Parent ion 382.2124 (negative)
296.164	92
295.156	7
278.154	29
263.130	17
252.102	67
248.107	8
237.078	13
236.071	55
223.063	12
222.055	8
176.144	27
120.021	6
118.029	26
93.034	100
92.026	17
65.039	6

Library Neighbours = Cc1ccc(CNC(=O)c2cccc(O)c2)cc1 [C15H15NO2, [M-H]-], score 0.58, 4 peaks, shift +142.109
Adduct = [M-H]-
Formula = C22H29N3O3
Precursor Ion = C22H28N3O3-
Rdbe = 10
Smiles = CC(Oc1ccc(C(=O)Nc2c(C(C)C)cccc2C(C)C)cc1)C(=O)NN
Instrument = Orbitrap ID-X, MSn scans merged into one pseudo-MS2
Collision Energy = merged NCE 20/30/40/60
